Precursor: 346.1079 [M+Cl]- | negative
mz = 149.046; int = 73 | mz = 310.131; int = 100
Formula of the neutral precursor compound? C16H17N5O2
Major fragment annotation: 310.131 C16H16N5O2-
Losses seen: ClH (hydrogen chloride) to 310.131
Proposed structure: Cc1ccc(NC(=O)Cn2cnc3c(cnn3C)c2=O)cc1C
Instrument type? Orbitrap ID-X
Energy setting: merged NCE 15/20/60
